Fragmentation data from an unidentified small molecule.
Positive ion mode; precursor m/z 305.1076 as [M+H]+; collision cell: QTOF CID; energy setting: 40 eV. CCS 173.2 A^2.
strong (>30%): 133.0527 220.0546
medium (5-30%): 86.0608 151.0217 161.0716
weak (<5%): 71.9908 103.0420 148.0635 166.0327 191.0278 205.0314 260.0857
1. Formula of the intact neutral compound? C14H16N4O2S
2. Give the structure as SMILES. COc1ccc(-c2nnc(N3CC(C)(C(N)=O)C3)s2)cc1
